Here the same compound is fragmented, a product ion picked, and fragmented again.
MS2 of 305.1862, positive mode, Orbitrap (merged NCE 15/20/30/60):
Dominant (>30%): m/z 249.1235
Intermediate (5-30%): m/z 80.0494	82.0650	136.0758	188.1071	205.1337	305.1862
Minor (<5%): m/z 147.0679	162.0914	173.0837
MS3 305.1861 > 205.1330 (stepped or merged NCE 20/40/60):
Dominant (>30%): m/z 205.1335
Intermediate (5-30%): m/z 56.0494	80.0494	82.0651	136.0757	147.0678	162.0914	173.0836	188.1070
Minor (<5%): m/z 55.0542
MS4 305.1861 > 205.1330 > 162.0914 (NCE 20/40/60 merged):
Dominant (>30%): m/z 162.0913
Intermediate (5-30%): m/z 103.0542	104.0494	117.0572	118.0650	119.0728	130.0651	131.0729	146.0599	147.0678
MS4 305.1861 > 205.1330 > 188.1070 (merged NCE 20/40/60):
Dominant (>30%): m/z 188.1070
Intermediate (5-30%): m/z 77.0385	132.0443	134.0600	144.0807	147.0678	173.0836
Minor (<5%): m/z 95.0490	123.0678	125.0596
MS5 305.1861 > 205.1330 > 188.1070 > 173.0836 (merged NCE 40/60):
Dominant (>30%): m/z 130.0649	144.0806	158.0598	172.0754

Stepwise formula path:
C17H25N2O3+ -(C5H8O2)-> C12H17N2O+ -(C2H5N)-> C10H12NO+
C17H25N2O3+ -(C5H8O2)-> C12H17N2O+ -(H3N)-> C12H14NO+ -(CH3)-> C11H11NO+
ADDUCT	[M+H]+
FORMULA	C17H24N2O3
SMILES	COc1cccc(N2CC3CC2CN3C(=O)OC(C)(C)C)c1
